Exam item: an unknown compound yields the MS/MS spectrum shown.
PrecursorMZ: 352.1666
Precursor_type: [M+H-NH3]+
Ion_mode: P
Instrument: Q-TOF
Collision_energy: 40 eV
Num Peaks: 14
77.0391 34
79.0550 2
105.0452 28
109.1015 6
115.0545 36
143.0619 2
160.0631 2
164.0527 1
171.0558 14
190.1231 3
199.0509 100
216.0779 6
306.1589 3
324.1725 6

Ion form [M+H-NH3]+; neutral M computed as 352.1666 + 16.0193 = 368.1859.
Only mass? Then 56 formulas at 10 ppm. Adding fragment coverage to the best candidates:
C13H24N10OS +0.9 ppm, 99%
C18H29N2O4P -1.7 ppm, 80%
C20H24N4O3 +2.8 ppm, 100%
C15H25ClN8O +5.1 ppm, 98%
C14H25N8O2P +5.6 ppm, 100%
Rather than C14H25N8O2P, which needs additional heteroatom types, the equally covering C20H24N4O3 is selected (+2.8 ppm, RDBE 11).
My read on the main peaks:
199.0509 C11H7N2O2+, loss of C9H15NO
171.0558 C10H7N2O+, loss of C10H15NO2
109.1015 C8H13+, loss of C12H9N3O3
105.0452 C6H5N2+, loss of C14H17NO3
77.0391 C6H5+, loss of C14H17N3O3; phenyl
Fragment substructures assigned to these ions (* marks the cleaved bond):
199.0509 *C(=O)c1ccc(=O)n(-c2ccccc2)n1
171.0558 *c1ccc(=O)n(-c2ccccc2)n1
109.1015 *C1(*)CCC(C)(C)CC1
77.0391 *c1ccccc1
Taken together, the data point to CC1(C)CCC(NC(=O)c2ccc(=O)n(-c3ccccc3)n2)(C(N)=O)CC1 (C20H24N4O3).
